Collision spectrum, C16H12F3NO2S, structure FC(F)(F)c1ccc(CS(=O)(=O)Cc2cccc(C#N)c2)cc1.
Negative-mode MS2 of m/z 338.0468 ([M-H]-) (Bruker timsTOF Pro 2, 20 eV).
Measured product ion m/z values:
274.086 / 100
338.048 / 41 "C16H11F3NO2S-"
254.080 / 36
179.005 / 29 "C8H5NO2S-"
221.997 / 28 "C8H5F3O2S-"
102.035 / 10 "C7H4N-"
272.070 / 10
234.073 / 3
145.027 / 3 "C7H4F3-"
CCS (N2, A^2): 169.8
